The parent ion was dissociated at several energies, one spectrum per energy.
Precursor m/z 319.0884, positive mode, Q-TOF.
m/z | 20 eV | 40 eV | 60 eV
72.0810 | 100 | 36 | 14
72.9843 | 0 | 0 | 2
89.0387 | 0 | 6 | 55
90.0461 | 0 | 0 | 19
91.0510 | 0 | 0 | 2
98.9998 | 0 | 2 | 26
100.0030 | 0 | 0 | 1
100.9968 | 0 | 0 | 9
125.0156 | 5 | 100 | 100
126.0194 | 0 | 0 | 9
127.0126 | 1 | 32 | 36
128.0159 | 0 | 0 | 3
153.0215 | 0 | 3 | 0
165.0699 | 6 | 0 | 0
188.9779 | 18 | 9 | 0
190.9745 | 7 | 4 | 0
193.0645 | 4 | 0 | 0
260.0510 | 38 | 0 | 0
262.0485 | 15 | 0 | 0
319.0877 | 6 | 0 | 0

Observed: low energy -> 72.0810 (C4H10N+) base peak; high energy -> 125.0156 (C7H6Cl+) base peak.
Adduct	[M+H]+
Formula	C13H19ClN2O3S
Smiles	CCCN(CC(=O)NC)S(=O)(=O)c1ccc(Cl)cc1C
